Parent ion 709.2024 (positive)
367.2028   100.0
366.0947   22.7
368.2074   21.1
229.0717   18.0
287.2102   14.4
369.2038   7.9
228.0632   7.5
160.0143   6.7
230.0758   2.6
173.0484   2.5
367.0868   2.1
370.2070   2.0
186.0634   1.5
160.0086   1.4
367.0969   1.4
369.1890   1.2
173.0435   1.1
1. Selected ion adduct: [2M+Na]+
2. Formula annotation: C18H17NO6
3. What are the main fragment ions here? 366.0947 C18H17NNaO6+; 228.0632 C11H11NNaO3+
4. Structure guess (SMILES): CC(Oc1ccc2c(c1)OCO2)C(=O)Nc1ccc2c(c1)OCCO2
5. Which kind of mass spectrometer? Bruker timsTOF Pro 2
6. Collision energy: 60 eV
7. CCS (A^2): 265.2
